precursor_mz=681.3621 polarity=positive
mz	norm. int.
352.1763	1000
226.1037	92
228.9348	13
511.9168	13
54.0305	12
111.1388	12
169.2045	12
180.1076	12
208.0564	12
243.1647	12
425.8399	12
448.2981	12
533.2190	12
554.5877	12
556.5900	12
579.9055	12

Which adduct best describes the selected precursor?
[2M+Na]+
Formula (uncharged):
C17H23N5O2
Functional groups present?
lactam; secondary amine; pyridine
SMILES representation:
CN1C(=O)CC(NCc2nc(C(C)(C)C)no2)C1c1cccnc1
Which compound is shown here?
(4R,5S)-4-{[(3-tert-butyl-1,2,4-oxadiazol-5-yl)methyl]amino}-1-methyl-5-(pyridin-3-yl)pyrrolidin-2-one
MS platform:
Bruker timsTOF Pro 2
CE:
stepped 20/40/60 eV
Collision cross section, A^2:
267.5
